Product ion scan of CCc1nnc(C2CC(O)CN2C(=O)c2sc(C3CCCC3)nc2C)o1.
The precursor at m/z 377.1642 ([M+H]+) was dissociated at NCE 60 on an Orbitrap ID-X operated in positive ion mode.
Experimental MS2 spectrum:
166.068 100 C9H12NS+
194.063 58 C10H12NOS+
70.995 23
98.006 13 C4H4NS+
68.049 7 C4H6N+
113.042 5
237.069 5 C11H13N2O2S+
122.096 4
